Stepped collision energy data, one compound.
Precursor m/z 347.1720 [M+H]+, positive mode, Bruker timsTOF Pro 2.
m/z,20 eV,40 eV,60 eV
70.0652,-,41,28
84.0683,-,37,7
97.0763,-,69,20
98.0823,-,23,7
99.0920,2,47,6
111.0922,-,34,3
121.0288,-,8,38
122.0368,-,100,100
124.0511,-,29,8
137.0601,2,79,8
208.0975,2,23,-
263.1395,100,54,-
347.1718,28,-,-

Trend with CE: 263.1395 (C14H19N2O3+) dominant early, 122.0368 (C5H4N3O+) dominant late.
Provide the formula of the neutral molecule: C17H22N4O4
Structure, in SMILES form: COc1ccccc1OCC(=O)N1CCN(Cc2noc(C)n2)CC1
